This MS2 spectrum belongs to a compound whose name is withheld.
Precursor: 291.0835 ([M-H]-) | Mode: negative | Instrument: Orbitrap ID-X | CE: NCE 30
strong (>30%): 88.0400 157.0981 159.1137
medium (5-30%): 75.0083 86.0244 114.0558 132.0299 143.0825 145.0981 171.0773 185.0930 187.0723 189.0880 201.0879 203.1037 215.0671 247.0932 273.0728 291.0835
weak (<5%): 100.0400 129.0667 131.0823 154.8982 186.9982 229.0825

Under [M-H]-, neutral M equals 291.0835 + 1.0073 = 292.0908 Da.
Neutral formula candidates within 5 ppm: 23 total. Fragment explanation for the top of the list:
C10H16N2O8 +0.4 ppm, 99%
C8H18F2N2O5S +1.1 ppm, 79%
C7H16F3N4O3P -1.5 ppm, 79%
C11H20N2O3S2 -2.6 ppm, 75%
Fragment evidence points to C10H16N2O8; deviation +0.4 ppm, 4 rings plus double bonds.
Identify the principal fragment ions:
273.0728 C10H13N2O7-, loss of water (H2O)
215.0671 C8H11N2O5-, loss of C2H4O3
201.0879 C8H13N2O4-, loss of C2H2O4
187.0723 C7H11N2O4-, loss of C3H4O4
171.0773 C7H11N2O3-, loss of C3H4O5
159.1137 C7H15N2O2-, loss of C3O6
157.0981 C7H13N2O2-, loss of C3H2O6
114.0558 C5H8NO2-, loss of C5H7NO6
88.0400 C3H6NO2-, loss of C7H9NO6
The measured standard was EDTA (C10H16N2O8), SMILES O=C(O)CN(CCN(CC(=O)O)CC(=O)O)CC(=O)O.
Biosynthetic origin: Amino acids and Peptides > Small peptides
